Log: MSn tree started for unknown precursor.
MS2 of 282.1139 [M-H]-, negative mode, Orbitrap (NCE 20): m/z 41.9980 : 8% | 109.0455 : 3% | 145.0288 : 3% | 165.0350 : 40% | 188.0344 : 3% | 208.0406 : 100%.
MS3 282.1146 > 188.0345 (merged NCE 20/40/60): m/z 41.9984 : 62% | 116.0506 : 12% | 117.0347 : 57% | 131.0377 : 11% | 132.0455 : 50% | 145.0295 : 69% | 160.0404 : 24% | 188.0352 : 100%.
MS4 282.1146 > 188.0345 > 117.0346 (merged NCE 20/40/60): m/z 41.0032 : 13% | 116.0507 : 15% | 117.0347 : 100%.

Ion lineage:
C14H17FNO4- -(C4H11FO)-> C10H6NO3- -(C2HNO2)-> C8H5O-
What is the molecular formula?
C14H18FNO4
Candidate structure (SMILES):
CC(C)(C)OC(=O)NC(Cc1ccccc1F)C(=O)O
